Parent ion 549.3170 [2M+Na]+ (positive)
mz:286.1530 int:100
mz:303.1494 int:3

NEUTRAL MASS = 263.1634
FORMULA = C14H21N3O2
RDBE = 6
INSTRUMENT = Bruker timsTOF Pro 2
COLLISION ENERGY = 20 eV
CCS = 230.5
